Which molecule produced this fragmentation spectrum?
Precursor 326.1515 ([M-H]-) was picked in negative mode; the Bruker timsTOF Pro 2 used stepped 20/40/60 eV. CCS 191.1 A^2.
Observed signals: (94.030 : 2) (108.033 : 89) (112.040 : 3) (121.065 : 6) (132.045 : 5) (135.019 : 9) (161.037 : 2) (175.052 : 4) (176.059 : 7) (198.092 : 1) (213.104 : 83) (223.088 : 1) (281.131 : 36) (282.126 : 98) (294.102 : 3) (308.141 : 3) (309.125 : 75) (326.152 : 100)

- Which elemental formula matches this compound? C18H21N3O3
- In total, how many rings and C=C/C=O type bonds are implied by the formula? 10
- Groups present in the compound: amide; alcohol; primary amine; benzene ring; pyridine
- Give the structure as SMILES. Cc1cccc(Oc2ccc(NC(=O)C3(N)CC(O)C3)cn2)c1C
